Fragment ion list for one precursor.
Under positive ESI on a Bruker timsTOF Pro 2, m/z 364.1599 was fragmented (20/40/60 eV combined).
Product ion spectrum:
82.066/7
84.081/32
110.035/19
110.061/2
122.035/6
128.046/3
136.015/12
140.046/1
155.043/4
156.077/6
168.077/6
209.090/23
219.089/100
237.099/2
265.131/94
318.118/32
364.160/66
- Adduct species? [M+H]+
- Formula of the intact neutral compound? C14H20F3N5O3
- Connectivity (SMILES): CCOC(=O)c1c[nH]n(C2CCN(C(=O)NCC(F)(F)F)CC2)c1=N
- Identify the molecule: ethyl 3-imino-2-{1-[(2,2,2-trifluoroethyl)carbamoyl]piperidin-4-yl}-2,3-dihydro-1H-pyrazole-4-carboxylate
